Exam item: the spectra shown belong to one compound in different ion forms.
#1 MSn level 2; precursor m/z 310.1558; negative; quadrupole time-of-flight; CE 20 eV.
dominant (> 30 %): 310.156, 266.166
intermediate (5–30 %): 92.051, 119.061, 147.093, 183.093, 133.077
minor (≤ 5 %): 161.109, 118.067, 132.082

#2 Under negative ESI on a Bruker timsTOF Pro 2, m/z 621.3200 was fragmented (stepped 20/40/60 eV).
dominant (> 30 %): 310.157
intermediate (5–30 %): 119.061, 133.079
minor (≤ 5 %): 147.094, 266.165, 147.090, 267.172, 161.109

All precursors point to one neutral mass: 311.1631 from 310.1558 as [M-H]-, 311.1636 from 621.3200 as [2M-H]-.
- Top-ranked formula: C18H21N3O2
- Assign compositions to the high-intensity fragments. from the [M-H]- precursor, 266.166 C17H20N3-, 183.093 C12H11N2-, 147.093 C9H11N2-, 119.061 C7H7N2-, 92.051 C6H6N-
- Assigned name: 2-[(3-methyl-4-phenylpiperazin-1-yl)methyl]pyridine-3-carboxylic acid
- Inferred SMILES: c1cccc(N2CCN(Cc3ncccc3C(=O)O)CC2C)c1
